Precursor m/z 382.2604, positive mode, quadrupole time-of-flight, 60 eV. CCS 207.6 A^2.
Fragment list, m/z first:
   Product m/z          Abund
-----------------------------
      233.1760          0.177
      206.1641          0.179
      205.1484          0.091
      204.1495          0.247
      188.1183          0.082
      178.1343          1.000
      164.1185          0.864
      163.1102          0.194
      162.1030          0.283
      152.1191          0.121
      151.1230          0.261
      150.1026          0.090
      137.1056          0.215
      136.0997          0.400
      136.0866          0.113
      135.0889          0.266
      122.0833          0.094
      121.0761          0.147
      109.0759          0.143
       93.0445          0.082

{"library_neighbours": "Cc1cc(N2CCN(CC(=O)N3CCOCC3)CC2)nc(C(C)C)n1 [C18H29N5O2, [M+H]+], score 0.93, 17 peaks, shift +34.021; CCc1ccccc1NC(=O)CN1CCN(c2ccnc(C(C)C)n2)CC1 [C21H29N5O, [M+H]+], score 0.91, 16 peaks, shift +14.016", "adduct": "[M+H]+", "formula": "C22H31N5O", "groups": "amide; tertiary amine; benzene ring; piperazine; pyrimidine", "smiles": "CCc1ccccc1NC(=O)CN1CCN(c2cc(C)nc(C(C)C)n2)CC1"}
